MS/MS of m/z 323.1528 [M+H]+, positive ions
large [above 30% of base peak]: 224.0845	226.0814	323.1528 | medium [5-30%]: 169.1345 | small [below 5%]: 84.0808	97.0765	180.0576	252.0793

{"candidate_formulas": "C14H26O6S (+1.6 ppm), C17H23ClN2O2 (+2.2 ppm), C10H22N6O4S (+9.9 ppm); 39 CHNOPSFCl formulas within 10 ppm", "formula": "C17H23ClN2O2", "fragments": "224.0845 C12H15ClNO+; 169.1345 C9H17N2O+", "groups": "amide, tertiary amine, benzene ring, morpholine, pyrrolidine, aryl chloride", "smiles": "CC(C(=O)N1CCCC1)N1CCOC(c2ccc(Cl)cc2)C1", "instrument": "Bruker timsTOF Pro 2", "collision_energy": "20 eV", "ccs": "180.4"}
